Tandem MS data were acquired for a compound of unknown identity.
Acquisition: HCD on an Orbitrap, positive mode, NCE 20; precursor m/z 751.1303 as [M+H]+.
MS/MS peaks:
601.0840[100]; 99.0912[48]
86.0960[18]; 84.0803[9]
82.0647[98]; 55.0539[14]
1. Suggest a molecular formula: C33H31Cl2F3N6O3S2
2. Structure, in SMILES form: C(=O)(NN1CCCCC1)c1nn(-c2ccc(Cl)cc2Cl)c(-c2ccc(C#Cc3ccc(C(F)(F)F)cc3)s2)c1CNS(=O)(=O)N1CCCC1
3. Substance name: CB1-IN-1
